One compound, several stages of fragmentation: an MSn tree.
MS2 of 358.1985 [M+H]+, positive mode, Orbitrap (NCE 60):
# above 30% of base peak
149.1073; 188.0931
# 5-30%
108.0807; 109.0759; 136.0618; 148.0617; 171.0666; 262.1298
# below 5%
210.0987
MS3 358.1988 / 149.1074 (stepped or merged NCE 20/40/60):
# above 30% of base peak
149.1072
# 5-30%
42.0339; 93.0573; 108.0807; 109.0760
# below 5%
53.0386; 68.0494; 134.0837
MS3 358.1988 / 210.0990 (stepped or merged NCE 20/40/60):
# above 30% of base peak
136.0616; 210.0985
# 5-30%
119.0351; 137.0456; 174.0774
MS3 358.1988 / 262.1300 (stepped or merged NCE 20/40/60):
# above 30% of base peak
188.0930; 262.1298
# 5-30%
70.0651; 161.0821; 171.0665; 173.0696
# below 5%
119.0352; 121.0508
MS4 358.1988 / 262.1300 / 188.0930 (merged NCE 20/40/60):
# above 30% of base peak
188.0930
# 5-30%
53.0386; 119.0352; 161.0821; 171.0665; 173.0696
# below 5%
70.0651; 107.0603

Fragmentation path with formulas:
C17H24N7O2+, minus C8H11N5O2 gives C9H13N2+
C17H24N7O2+, minus C9H12N2 gives C8H12N5O2+
C17H24N7O2+, minus C5H8N2 gives C12H16N5O2+, minus C3H6O2 gives C9H10N5+
Formula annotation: C17H23N7O2. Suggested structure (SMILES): N1(c2ncnc3c2ncn3C(CO)CO)CCCC1c1c(C)n[nH]c1C.
